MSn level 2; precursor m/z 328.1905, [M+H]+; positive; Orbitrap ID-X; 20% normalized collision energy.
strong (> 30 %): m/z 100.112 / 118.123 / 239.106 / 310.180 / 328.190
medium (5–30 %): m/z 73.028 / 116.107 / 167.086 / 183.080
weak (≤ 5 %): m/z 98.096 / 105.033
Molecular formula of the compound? C20H25NO3. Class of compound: Diphenylmethanes. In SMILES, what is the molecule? C(C)N(CC)CCOC(=O)C(O)(c1ccccc1)c1ccccc1. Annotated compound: Benactyzine.
